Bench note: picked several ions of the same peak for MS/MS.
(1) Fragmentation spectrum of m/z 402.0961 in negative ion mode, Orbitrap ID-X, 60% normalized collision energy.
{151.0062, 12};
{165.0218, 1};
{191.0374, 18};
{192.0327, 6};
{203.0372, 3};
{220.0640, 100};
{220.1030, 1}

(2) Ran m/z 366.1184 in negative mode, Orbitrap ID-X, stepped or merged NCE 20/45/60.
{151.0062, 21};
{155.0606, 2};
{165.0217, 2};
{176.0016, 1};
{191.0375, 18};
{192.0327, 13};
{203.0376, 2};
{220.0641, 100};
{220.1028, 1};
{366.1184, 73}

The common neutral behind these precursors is 367.1267 from 402.0961 as [M+Cl]-, 367.1257 from 366.1184 as [M-H]-.
- What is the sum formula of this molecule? C18H20ClF2N3O
- Key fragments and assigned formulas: from the [M-H]- precursor, 220.0641 C11H11ClN3-, 192.0327 C9H7ClN3-, 191.0375 C10H8ClN2-, 151.0062 C7H4ClN2-
- Connectivity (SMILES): O=C(C1CCC(F)(F)CC1)N1CCCC1c1nc2ccc(Cl)cc2[nH]1
